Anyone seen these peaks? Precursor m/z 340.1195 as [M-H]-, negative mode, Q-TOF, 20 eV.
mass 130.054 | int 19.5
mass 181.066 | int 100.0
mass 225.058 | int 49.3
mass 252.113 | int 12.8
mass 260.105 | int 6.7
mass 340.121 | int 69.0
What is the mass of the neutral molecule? 341.1263
Which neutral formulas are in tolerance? C19H19NO5 (+1.3 ppm), C13H28NO3PS2 (+5.7 ppm), C10H18F3N7OS (+6.5 ppm), C23H19NS (+8.7 ppm), C14H17F2N5O3 (-9.3 ppm); 61 CHNOPSFCl formulas within 10 ppm
Molecular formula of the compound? C19H19NO5
Rings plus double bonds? 11
Assigned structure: Cc1c(C(=O)N2CC(O)C(O)C(O)C2)oc2c1ccc1ccccc12
Exam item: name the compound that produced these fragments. (3R,4s,5S)-1-{3-methylnaphtho[1,2-b]furan-2-carbonyl}piperidine-3,4,5-triol
